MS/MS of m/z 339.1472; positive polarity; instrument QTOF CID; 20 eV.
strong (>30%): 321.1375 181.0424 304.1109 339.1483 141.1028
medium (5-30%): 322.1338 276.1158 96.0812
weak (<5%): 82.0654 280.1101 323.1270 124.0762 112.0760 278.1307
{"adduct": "[M+H]+", "formula": "C17H23ClN2O3", "smiles": "CC(C)c1ccc(C(=O)N2CCCC(O)(CC(N)=O)C2)cc1Cl"}
